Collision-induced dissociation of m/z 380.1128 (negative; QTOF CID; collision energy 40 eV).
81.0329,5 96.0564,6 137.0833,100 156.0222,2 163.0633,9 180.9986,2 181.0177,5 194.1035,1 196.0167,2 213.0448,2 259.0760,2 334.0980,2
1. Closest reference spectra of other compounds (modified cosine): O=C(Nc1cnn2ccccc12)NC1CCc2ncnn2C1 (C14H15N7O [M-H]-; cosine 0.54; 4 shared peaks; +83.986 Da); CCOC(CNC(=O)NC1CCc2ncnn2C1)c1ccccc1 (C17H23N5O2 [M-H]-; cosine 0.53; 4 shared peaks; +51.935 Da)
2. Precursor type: [M+HCOO]-
3. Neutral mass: 335.1149
4. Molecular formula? C15H18ClN5O2
5. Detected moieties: methoxy; urea; benzene ring; aryl chloride
6. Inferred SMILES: COc1cc(Cl)ccc1CNC(=O)NC1CCc2ncnn2C1
